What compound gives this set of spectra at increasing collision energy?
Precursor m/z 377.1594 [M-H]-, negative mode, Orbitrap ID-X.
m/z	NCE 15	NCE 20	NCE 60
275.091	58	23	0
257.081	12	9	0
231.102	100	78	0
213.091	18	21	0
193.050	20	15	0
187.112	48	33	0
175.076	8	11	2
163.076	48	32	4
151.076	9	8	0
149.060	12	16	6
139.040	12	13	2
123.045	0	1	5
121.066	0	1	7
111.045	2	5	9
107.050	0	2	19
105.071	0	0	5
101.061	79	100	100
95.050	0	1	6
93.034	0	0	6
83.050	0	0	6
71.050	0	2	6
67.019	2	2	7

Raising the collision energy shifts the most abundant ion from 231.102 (C14H15O3-) to 101.061 (C5H9O2-).
1. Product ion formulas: 275.091 C15H15O5-, 257.081 C15H13O4-, 231.102 C14H15O3-, 213.091 C14H13O2-, 193.050 C10H9O4-, 187.112 C13H15O-, 175.076 C11H11O2-, 163.076 C10H11O2-
2. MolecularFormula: C20H26O7
3. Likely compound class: Lipids and lipid-like molecules > Prenol lipids > Terpene lactones
4. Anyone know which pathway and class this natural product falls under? Terpenoids / Sesquiterpenoids / Germacrane sesquiterpenoids
5. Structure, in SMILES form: C(C)C(C)C(=O)OC1C2OC(=O)C(=C)C2CC(=O)C(C)C1(O)C(=O)C=CC
